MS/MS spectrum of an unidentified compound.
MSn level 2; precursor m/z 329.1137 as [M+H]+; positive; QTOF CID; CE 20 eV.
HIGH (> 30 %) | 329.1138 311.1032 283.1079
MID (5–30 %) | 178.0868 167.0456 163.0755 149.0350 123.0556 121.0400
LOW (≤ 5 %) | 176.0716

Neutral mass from [M+H]+: 329.1137 - 1.0073 = 328.1064 Da.
Entry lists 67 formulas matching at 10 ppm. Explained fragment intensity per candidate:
C10H16N8O3S -0.6 ppm, 100%
C17H16N2O5 +1.5 ppm, 100%
C12H17ClN6O3 +4.1 ppm, 100%
Tie-break: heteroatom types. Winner C17H16N2O5 (+1.5 ppm, RDBE 11); runner-up C10H16N8O3S needs more element kinds.
Peak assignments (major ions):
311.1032 C17H15N2O4+, loss of water (H2O)
283.1079 C16H15N2O3+, loss of formic acid (or H2O + CO) (CH2O2)
178.0868 C10H12NO2+, loss of C7H5NO3
176.0716 C10H10NO2+, loss of C7H7NO3
167.0456 C7H7N2O3+, loss of C10H10O2
163.0755 C10H11O2+, loss of C7H6N2O3
149.0350 C7H5N2O2+, loss of C10H12O3
123.0556 C6H7N2O+, loss of C11H10O4
121.0400 C6H5N2O+, loss of C11H12O4
Observed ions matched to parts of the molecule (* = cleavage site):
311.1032 *C(=O)c1ccc(C(=O)NC(C)c2ccc3c(c2)OCCO3)cn1
283.1079 *c1ccc(C(=O)NC(C)c2ccc3c(c2)OCCO3)cn1
178.0868 *NC(C)c1ccc2c(c1)OCCO2
176.0716 *NC(C)c1ccc2c(c1)OCCO2
ID: CC(NC(=O)c1ccc(C(=O)O)nc1)c1ccc2c(c1)OCCO2  FORMULA: C17H16N2O5
